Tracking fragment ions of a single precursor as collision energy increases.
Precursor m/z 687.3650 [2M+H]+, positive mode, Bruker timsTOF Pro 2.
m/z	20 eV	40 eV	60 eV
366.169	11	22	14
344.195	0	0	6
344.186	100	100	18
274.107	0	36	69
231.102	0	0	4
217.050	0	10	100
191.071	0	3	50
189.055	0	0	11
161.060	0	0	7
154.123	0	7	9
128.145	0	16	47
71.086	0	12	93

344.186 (C20H26NO4+) rules the low-energy spectrum, and 217.050 (C12H9O4+) rules the high-energy one.
Fragments	344.186 C20H26NO4+, 217.050 C12H9O4+, 191.071 C11H11O3+, 189.055 C11H9O3+, 128.145 C8H18N+, 71.086 C5H11+
Formula	C20H25NO4
Smiles	o1c(=O)cc(CC(=O)N(C2CC2)C(C)C(C)C)c2ccc(OC)cc12
